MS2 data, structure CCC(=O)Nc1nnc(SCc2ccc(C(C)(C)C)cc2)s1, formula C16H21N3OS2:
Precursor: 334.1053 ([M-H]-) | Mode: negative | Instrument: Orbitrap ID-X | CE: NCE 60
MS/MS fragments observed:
{"peaks": [[57.9751,73],[97.0401,37],[130.9611,100,"C2HN3S2-"],[186.9870,3,"C5H5N3OS2-"],[188.0175,3]]}
